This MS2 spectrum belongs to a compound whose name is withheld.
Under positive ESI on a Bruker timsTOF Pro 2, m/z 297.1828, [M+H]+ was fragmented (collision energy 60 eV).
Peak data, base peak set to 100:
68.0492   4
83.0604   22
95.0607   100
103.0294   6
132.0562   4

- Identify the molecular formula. C16H20N6
- In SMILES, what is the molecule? Cn1cncc1CNC1CCN(c2ccc(C#N)cn2)CC1
